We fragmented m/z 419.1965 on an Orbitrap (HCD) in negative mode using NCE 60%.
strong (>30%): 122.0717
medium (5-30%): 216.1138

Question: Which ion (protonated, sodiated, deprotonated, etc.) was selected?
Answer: [M+Cl]-
Question: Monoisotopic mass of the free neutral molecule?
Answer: 384.2274
Question: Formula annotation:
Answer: C20H28N6O2
Question: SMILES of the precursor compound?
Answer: CC1Cc2c(C(=O)N3CCC(n4nnc5c4CCCC5)CC3)n[nH]c2C(C)O1
